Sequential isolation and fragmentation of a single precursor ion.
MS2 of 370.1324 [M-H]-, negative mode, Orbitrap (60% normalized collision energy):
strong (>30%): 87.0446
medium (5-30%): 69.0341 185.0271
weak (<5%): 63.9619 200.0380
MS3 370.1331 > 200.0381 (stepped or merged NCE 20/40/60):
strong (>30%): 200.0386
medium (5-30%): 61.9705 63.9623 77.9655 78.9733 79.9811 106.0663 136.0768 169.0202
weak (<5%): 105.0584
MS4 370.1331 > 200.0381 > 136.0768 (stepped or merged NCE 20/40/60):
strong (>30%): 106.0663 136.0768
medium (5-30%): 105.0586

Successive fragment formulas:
C17H24NO6S- -(C9H14O3)-> C8H10NO3S- -(O2S)-> C8H10NO-
FORMULA	C17H25NO6S
NAME	2-{4-hydroxy-1-[3-(methoxymethyl)benzenesulfonyl]piperidin-4-yl}-2-methylpropanoic acid
SMILES	COCc1cccc(S(=O)(=O)N2CCC(O)(C(C)(C)C(=O)O)CC2)c1
